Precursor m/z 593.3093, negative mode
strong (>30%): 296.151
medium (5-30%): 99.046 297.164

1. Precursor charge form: [2M-H]-
2. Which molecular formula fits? C15H23NO5
3. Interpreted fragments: 296.151 C15H22NO5-; 99.046 C5H7O2-
4. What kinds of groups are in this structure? carboxylic acid; alcohol; carbamate; piperidine
5. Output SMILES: O=C(OCC1CC1)N1CCCC(O)(C2(C(=O)O)CCC2)C1
6. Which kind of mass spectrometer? Bruker timsTOF Pro 2
7. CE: 40 eV
8. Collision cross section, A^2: 237.4
